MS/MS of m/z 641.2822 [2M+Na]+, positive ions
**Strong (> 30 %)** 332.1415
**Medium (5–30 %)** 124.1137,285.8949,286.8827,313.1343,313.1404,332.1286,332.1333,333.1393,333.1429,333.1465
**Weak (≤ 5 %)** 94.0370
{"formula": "C18H19N3O2", "fragments": "124.1137 C8H14N+", "smiles": "CCCOc1ccccc1NC(=O)CNc1ccc(C#N)cc1", "instrument": "Bruker timsTOF Pro 2", "collision_energy": "40 eV", "ccs": "251.2"}
